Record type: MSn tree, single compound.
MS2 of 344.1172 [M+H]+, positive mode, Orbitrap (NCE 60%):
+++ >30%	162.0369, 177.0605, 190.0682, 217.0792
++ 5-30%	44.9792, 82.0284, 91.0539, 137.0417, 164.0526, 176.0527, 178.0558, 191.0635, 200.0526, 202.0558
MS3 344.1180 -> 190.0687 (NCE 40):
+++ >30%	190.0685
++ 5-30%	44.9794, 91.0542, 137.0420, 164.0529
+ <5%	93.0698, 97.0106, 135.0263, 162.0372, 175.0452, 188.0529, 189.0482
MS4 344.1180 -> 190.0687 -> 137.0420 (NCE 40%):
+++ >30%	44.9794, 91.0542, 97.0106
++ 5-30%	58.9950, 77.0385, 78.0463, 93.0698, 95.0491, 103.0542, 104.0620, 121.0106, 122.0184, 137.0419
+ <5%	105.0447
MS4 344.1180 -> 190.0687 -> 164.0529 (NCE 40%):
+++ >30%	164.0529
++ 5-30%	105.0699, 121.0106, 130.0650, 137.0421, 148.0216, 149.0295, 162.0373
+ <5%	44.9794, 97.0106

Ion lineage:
C16H18N5O2S+ -(C5H6N4O2)-> C11H12NS+ -(C3H3N)-> C8H9S+
C16H18N5O2S+ -(C5H6N4O2)-> C11H12NS+ -(C2H2)-> C9H10NS+
Formula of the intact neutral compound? C16H17N5O2S
Compound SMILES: Cc1ccc(C)c2sc(N3CC(OC(=O)c4cn(C)nn4)C3)nc12
